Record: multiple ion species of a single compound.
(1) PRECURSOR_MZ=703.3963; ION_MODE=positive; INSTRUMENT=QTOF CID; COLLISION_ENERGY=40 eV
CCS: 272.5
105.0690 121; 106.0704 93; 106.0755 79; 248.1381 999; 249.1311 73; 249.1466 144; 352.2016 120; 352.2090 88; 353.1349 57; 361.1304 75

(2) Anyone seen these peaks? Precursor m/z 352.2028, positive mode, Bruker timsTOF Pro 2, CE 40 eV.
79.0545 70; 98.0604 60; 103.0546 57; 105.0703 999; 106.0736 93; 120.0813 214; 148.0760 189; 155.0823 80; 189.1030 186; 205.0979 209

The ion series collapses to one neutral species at 351.1945 from 703.3963 as [2M+H]+; 351.1955 from 352.2028 as [M+H]+.
Formula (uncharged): C21H25N3O2. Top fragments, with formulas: from the [2M+H]+ precursor, 352.2016 C21H26N3O2+, 248.1381 C13H18N3O2+, 105.0690 C8H9+. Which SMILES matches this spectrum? N(C)(C(=O)C(=O)N1CCN(c2ccccc2)CC1)C(C)c1ccccc1. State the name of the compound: N-methyl-2-oxo-N-(1-phenylethyl)-2-(4-phenylpiperazin-1-yl)acetamide.
